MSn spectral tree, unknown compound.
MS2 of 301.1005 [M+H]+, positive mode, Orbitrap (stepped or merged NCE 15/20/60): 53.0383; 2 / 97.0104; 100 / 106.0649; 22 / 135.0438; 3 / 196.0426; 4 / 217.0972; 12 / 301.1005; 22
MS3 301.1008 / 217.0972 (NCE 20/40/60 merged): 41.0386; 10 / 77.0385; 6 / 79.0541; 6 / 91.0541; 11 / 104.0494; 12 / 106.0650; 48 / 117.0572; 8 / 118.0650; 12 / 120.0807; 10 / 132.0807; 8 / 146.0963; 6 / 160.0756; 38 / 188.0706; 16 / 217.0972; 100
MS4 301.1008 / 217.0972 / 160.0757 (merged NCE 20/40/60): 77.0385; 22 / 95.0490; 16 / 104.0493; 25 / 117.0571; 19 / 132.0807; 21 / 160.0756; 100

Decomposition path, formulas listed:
C16H17N2O2S+, minus C4H4S gives C12H13N2O2+, minus C2H3NO gives C10H10NO+
- Top-ranked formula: C16H16N2O2S
- Write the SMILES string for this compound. O=C(NCc1cccs1)C1CC(=O)N(c2ccccc2)C1
